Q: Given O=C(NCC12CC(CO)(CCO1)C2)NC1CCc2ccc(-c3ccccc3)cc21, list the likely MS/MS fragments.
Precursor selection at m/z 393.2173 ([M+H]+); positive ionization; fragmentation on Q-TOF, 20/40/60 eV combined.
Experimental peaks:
intense [30-100%]	158.1184 178.0784 193.1020
moderate [5-30%]	95.0862 105.0704 110.0969 123.0811 128.1077 140.1077 165.0706 201.1242 393.2180
CCS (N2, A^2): 194.1
